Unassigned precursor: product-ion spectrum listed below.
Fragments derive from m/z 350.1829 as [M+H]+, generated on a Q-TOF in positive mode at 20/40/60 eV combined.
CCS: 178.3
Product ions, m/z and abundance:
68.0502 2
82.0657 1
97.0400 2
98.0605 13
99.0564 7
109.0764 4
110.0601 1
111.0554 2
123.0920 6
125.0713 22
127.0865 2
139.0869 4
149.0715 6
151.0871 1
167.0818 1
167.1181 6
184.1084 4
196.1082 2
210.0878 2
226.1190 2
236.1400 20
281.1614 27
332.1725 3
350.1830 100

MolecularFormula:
C16H23N5O4
Molecular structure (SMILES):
Cc1nn(C)c(C)c1OCC(=O)N1CC(O)C(Oc2cnn(C)c2)C1
